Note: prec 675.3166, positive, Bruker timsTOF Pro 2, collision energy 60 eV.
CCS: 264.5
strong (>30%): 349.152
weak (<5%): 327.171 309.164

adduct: [2M+Na]+
formula: C19H22N2O3
smiles: O=C(c1ocnc1C1CC1)N1CCC(c2ccccc2)C(CO)C1
name: [(3R,4R)-1-(4-cyclopropyl-1,3-oxazole-5-carbonyl)-4-phenylpiperidin-3-yl]methanol
